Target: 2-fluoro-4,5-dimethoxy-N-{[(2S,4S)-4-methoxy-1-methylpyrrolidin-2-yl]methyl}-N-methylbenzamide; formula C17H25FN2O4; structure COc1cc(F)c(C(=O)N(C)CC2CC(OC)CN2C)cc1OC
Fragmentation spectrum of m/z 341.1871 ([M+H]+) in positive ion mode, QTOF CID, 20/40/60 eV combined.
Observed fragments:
m/z:
341.1881; 183.0462; 128.1079; 96.0820; 140.0277; 309.1619; 155.0512; 112.0327; 139.0198; 94.0662; 77.0401
Abundance:
100; 54; 41; 11; 7; 4; 4; 3; 3; 3; 2
